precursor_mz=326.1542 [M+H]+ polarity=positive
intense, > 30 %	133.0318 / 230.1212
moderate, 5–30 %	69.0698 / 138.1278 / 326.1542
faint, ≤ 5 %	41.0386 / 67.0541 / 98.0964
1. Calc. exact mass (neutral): 325.1460
2. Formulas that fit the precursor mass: C15H23N3O3S (+2.8 ppm), C14H28ClNO3S (-2.8 ppm), C11H22F2N5O2P (-3.1 ppm); 19 CHNOPSFCl formulas within 5 ppm
3. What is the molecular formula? C15H23N3O3S
4. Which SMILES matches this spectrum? O=S1(=O)CCC(CN2CCC(COc3ncccn3)CC2)C1
5. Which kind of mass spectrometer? Orbitrap ID-X, MSn scans merged into one pseudo-MS2
6. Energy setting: stepped or merged NCE 20/30/40/60
